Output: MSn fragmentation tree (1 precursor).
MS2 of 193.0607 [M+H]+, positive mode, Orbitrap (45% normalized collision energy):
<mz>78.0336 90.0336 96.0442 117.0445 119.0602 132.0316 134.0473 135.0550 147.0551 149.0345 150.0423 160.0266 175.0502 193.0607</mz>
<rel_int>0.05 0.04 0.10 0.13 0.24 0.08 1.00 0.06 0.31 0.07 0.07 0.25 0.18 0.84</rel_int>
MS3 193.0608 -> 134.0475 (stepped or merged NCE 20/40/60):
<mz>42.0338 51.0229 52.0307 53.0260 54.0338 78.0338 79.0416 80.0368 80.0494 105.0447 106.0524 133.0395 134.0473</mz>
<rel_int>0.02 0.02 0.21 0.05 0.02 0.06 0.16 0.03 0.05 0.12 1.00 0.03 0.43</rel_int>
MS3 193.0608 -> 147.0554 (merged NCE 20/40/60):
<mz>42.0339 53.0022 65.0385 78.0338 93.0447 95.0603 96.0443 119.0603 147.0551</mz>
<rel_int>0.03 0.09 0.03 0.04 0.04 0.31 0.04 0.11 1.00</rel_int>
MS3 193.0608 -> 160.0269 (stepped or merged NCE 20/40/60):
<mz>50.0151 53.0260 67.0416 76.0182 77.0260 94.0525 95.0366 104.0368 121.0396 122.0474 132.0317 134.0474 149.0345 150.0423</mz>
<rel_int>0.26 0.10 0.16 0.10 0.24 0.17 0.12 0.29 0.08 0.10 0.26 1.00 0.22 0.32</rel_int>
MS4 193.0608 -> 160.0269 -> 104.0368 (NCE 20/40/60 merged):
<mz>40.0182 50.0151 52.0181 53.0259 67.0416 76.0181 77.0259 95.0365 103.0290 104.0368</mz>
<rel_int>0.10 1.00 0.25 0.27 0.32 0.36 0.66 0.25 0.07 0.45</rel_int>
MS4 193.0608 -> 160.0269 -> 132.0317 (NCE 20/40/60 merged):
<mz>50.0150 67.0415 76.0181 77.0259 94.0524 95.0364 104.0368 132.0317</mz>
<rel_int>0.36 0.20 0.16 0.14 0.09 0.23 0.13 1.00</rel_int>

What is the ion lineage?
C9H9N2O3+ -(C2H3O2)-> C7H6N2O+
C9H9N2O3+ -(CH2O2)-> C8H7N2O+
C9H9N2O3+ -(CH5O)-> C8H4N2O2+ -(C2O2)-> C6H4N2+
C9H9N2O3+ -(CH5O)-> C8H4N2O2+ -(CO)-> C7H4N2O+
Elemental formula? C9H8N2O3. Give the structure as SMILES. COc1ccn2ccnc2c1C(=O)O. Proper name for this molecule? 7-METHOXYIMIDAZO[1,2-A]PYRIDINE-8-CARBOXYLIC ACID.
